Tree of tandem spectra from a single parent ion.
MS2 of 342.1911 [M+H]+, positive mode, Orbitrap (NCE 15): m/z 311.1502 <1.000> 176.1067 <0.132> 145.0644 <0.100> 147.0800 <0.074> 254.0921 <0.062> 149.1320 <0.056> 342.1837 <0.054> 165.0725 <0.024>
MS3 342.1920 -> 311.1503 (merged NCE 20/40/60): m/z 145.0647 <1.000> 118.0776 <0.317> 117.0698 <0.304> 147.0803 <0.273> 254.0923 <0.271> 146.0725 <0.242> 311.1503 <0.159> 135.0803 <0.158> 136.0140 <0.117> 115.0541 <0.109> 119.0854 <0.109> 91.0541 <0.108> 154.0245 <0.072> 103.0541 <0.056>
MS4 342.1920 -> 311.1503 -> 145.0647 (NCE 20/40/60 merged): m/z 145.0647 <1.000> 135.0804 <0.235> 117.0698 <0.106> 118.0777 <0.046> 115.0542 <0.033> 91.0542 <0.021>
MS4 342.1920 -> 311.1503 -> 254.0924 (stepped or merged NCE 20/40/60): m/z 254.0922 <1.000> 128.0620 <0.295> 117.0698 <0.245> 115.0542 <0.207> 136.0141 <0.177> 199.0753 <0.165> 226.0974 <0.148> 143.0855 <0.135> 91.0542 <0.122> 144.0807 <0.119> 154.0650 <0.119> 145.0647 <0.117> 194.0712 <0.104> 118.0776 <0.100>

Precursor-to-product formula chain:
C18H24N5O2+ -(CH5N)-> C17H19N4O2+ -(C7H10N4O)-> C10H9O+
C18H24N5O2+ -(CH5N)-> C17H19N4O2+ -(C3H7N)-> C14H12N3O2+
1. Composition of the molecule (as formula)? C18H23N5O2
2. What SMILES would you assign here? C1CC1NC(=O)c1[nH]ncc1NC(=O)c1cc(C)c(CNC)c(C)c1
